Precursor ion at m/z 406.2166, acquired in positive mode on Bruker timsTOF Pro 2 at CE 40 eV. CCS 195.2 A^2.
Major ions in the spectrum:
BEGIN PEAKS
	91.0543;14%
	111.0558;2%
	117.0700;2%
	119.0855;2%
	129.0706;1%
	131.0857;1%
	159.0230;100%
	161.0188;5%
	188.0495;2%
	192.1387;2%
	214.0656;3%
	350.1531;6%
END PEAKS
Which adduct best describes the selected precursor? [M+H]+
Which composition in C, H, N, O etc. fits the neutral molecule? C21H31N3O3S
2D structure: Cc1nn(C(C)(C)C)c(C)c1S(=O)(=O)N1CC(OCCCc2ccccc2)C1
Best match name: 1-tert-butyl-3,5-dimethyl-4-{[3-(3-phenylpropoxy)azetidin-1-yl]sulfonyl}-1H-pyrazole
